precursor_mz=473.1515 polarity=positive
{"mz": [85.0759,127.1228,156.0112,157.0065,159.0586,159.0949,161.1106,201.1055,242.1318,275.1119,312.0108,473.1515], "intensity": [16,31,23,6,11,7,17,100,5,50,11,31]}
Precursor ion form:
[M+H]+
What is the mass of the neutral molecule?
472.1450
Determine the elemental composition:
C19H28N4O6S2
Which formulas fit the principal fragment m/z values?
201.1055 C9H17N2OS+, 156.0112 C6H6NO2S+, 127.1228 C7H15N2+
What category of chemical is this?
Beta lactams
Canonical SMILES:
CC(=O)OCC1=C(C(=O)O)N2C(=O)C(NC(=O)CSC(=NC(C)C)NC(C)C)C2SC1
Molecule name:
Cefathiamidine
MS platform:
Orbitrap ID-X
Energy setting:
20% (normalized)
